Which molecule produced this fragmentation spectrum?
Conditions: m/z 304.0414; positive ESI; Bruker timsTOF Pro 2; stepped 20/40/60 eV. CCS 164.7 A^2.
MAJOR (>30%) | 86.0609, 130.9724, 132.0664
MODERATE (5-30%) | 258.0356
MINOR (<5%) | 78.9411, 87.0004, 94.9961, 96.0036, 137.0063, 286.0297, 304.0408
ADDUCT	[M+H]+
FORMULA	C12H14ClNO4S
SMILES	O=C(O)C1COCCN1C(=O)CCc1ccc(Cl)s1
